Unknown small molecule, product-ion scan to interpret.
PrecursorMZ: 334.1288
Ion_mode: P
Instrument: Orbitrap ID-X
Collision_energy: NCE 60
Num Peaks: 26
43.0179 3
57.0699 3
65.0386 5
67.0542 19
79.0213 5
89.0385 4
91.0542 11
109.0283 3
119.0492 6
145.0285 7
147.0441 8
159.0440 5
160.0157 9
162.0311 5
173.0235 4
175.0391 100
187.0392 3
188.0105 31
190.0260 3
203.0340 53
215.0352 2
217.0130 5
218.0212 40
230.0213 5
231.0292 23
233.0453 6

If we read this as [M+NH4]+, the neutral should be 334.1288 - 18.0338 = 316.0950 Da.
31 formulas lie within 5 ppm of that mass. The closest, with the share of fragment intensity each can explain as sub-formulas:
C8H18FN4O6P +0.6 ppm, 64%
C17H16O6 +0.9 ppm, 97%
C9H19F2N4O2PS +4.9 ppm, 72%
The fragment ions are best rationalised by C17H16O6 (delta +0.9 ppm, RDBE 10).
Going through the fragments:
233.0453 C12H9O5+, loss of C5H11NO
231.0292 C12H7O5+, loss of C5H13NO
218.0212 C11H6O5+, loss of C6H14NO
203.0340 C11H7O4+, loss of C6H13NO2
188.0105 C10H4O4+, loss of C7H16NO2
175.0391 C10H7O3+, loss of C7H13NO3
159.0440 C10H7O2+, loss of C7H13NO4
67.0542 C5H7+, loss of C12H13NO6
65.0386 C5H5+, loss of C12H15NO6
Product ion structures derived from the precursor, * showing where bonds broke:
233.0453 *Oc1c2occc2c(OC)c2ccc(=O)oc12
231.0292 *Oc1c2occc2c(OC)c2ccc(=O)oc12
218.0212 *Oc1c2ccoc2c(O*)c2oc(=O)ccc12
NPClassifier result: Shikimates and Phenylpropanoids > Coumarins > Furocoumarins
The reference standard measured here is Byakangelicol, C17H16O6, COc1c2ccoc2c(OCC2OC2(C)C)c2oc(=O)ccc12.
